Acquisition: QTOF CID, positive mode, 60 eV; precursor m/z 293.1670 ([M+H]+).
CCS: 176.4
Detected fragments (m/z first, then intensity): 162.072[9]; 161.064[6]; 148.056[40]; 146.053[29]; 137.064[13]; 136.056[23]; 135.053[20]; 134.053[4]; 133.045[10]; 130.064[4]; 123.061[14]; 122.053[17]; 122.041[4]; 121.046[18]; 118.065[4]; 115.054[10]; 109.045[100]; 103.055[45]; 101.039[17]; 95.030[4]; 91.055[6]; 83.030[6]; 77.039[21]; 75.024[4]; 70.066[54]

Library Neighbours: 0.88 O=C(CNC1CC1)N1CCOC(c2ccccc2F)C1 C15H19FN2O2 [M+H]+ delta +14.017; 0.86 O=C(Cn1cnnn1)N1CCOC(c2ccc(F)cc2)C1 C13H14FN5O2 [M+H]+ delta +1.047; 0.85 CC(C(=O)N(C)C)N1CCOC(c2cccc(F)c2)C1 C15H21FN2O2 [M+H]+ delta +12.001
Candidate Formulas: C13H22F2N2O3 (-0.4 ppm), C16H21FN2O2 (+3.5 ppm), C11H22ClFN6 (+6.4 ppm), C11H21F5N2O (+7.9 ppm), C14H29O2PS (-9.8 ppm); 17 CHNOPSFCl formulas within 10 ppm
Formula: C16H21FN2O2
Diagnostic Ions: 109.045 = fluorobenzyl
Smiles: CC1CN(C(=O)CNC2CC2)CC(c2ccc(F)cc2)O1
